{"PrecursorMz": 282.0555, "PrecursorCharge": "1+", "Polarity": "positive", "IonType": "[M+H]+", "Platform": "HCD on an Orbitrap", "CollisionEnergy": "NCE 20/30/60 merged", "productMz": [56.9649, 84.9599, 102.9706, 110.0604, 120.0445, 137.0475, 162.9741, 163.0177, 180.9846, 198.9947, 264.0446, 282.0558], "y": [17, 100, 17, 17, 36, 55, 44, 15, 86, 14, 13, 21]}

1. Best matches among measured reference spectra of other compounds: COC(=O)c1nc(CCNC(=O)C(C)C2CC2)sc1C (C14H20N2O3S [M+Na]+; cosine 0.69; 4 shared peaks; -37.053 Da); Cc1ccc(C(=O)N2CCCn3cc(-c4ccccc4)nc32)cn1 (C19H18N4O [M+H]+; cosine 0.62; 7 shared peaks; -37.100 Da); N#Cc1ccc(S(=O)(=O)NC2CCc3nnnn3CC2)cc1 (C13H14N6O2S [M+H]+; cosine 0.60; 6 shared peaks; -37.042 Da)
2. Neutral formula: C11H11N3O4S
3. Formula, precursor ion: C11H12N3O4S+
4. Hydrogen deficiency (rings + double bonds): 8
5. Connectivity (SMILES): Cn1ccc(S(=O)(=O)Nc2cccc(C(=O)O)c2)n1
